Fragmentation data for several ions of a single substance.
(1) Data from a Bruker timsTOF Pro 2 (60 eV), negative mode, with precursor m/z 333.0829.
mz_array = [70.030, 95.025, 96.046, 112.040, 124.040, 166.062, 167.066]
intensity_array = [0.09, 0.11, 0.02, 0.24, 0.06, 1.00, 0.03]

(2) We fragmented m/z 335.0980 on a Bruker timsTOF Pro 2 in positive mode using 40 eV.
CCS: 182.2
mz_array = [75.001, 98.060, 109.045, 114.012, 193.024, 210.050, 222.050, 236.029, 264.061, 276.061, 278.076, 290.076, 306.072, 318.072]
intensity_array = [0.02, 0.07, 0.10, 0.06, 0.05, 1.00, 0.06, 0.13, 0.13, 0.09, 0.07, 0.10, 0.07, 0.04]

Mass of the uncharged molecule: 334.0902 from 333.0829 as [M-H]-, 334.0907 from 335.0980 as [M+H]+.
1. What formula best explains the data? C15H15FN4O2S
2. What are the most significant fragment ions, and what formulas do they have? from the [M+H]+ precursor, 290.076 C14H13FN3OS+; 264.061 C12H11FN3OS+; 236.029 C10H7FN3OS+; 210.050 C9H9FN3S+; 109.045 C7H6F+
3. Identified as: N-{5-[(4-fluorophenyl)methyl]-1,3,4-thiadiazol-2-yl}-6-oxopiperidine-3-carboxamide
4. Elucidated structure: O=C1CCC(C(=O)Nc2nnc(Cc3ccc(F)cc3)s2)CN1
